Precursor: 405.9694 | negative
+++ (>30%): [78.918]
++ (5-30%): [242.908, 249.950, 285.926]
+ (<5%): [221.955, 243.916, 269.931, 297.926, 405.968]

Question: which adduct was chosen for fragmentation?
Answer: [M-H]-
Question: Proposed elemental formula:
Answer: C14H15BrClNO6
Question: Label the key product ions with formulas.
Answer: 221.955 C9H5BrNO-; 78.918 Br-
Question: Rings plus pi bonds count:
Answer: 7
Question: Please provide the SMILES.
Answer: OCC1OC(Oc2c[nH]c3ccc(Br)c(Cl)c23)C(O)C(O)C1O
Question: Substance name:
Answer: X-Gal
Question: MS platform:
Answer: Orbitrap ID-X, MSn scans merged into one pseudo-MS2
Question: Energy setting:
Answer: NCE 20/30/40/60 merged
